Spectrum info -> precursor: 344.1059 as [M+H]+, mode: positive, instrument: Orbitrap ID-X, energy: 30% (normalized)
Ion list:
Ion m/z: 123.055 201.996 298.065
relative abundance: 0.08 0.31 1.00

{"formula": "C17H17N3O3S", "precursor_ion": "C17H18N3O3S+", "smiles": "CCOC(=O)c1c(NC(=O)c2c(C)cnn2C)sc2ccccc12"}
